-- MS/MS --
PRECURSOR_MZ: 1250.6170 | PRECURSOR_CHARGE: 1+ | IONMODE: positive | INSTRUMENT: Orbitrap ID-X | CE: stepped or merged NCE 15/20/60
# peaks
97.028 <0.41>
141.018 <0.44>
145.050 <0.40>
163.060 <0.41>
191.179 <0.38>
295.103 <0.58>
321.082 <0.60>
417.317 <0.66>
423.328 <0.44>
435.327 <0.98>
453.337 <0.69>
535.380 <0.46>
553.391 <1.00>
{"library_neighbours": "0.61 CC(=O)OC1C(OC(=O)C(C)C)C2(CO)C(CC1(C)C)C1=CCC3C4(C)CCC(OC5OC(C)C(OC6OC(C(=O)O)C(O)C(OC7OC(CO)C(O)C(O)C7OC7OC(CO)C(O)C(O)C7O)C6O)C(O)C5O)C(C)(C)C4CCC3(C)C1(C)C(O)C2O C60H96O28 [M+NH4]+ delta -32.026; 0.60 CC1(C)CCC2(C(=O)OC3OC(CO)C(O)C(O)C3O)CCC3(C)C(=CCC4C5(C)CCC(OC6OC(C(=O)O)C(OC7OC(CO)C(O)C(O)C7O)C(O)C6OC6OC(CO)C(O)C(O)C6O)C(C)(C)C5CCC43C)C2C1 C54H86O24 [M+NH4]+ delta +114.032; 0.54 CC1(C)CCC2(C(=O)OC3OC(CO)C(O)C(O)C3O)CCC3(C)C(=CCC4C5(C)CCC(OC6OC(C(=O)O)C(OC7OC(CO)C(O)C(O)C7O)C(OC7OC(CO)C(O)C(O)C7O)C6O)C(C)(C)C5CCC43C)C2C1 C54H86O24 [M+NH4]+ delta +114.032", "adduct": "[M+NH4]+", "neutral_mass": "1232.5826", "formula": "C59H92O27", "precursor_ion": "C59H96NO27+", "class": "Terpene glycosides", "smiles": "OC1C(O)C2(C)C(=CCC3C4(C)CCC(OC5OC(C(=O)O)C(O)C(OC6OCC(O)C(OC7OCC(O)C(O)C7O)C6O)C5OC5OC(CO)C(O)C(O)C5O)C(C)(C)C4CCC32C)C2CC(C)(C)C(OC(=O)C(C)=CC)C(OC(C)=O)C21CO"}
